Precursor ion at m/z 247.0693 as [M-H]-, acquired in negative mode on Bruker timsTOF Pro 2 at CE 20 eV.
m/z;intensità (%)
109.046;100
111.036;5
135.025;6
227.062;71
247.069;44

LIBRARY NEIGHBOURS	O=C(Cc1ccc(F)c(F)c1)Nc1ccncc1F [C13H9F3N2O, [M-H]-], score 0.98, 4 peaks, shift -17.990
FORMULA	C13H10F2N2O
PRECURSOR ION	C13H9F2N2O-
RDBE	9
SMILES	O=C(Cc1cccc(F)c1)Nc1ccncc1F
NAME	2-(3-fluorophenyl)-N-(3-fluoropyridin-4-yl)acetamide
